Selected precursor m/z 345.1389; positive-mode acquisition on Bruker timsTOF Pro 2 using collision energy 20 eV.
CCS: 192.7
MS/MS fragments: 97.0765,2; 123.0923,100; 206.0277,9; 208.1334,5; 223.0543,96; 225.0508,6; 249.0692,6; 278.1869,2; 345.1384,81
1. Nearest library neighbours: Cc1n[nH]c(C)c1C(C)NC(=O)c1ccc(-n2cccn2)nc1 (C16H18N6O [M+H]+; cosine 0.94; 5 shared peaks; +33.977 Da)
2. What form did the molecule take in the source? [M+H]+
3. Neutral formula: C17H20N4O2S
4. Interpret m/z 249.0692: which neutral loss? C5H8N2
5. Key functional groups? amide, furan, pyrazole, thiazole
6. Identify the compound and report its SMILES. Cc1ccc(-c2nc(C)c(C(=O)NC(C)c3cnn(C)c3C)s2)o1
